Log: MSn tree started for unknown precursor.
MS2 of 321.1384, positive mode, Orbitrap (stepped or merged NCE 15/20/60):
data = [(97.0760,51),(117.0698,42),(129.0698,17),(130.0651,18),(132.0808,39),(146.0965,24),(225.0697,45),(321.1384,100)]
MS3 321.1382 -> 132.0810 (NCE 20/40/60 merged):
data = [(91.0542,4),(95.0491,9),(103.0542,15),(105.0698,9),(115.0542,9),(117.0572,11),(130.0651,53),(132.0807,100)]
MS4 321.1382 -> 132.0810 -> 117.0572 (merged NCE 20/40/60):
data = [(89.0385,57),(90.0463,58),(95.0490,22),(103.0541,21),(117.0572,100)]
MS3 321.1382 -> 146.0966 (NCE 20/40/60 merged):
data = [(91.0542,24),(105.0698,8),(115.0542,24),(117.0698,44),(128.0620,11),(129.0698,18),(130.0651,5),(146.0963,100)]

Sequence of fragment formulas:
C15H21N4O2S+ -(C6H11N3O2S)-> C9H10N+ -(CH3)-> C8H7N+
C15H21N4O2S+ -(C5H9N3O2S)-> C10H12N+
Adduct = [M+H]+
Formula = C15H20N4O2S
Smiles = Cc1nn(C)cc1S(=O)(=O)NCC1Cc2ccccc2CN1
